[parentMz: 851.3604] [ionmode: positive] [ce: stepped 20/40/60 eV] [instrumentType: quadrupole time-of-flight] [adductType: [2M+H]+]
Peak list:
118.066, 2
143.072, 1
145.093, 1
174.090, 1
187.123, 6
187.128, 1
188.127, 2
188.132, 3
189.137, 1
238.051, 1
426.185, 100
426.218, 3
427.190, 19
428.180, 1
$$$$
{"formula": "C23H27N3O3S", "smiles": "CC(=O)N1c2ccc(S(=O)(=O)N3CC4CCCN4Cc4ccccc43)cc2CC1C"}
